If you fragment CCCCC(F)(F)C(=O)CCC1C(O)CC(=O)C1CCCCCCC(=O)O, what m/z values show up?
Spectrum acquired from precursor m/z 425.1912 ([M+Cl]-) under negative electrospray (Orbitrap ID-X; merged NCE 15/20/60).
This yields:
dominant (> 30 %): 371.2021, 389.2128
intermediate (5–30 %): 209.1169, 331.1897, 351.1959
minor (≤ 5 %): 83.0495, 109.0651, 113.0963, 129.0713, 161.0961, 163.1116, 202.0985, 287.2001, 425.1894
